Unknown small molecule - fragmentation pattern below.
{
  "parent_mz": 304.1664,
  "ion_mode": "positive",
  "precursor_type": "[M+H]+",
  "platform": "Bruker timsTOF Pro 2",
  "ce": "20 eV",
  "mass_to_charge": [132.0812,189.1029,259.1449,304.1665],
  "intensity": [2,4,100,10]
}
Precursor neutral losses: CH3NO (formamide (or NH3 + CO)) to 259.1449
Formula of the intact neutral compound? C16H21N3O3
Q: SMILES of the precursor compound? NC(=O)C1c2ccccc2CCN1CC(=O)N1CCOCC1
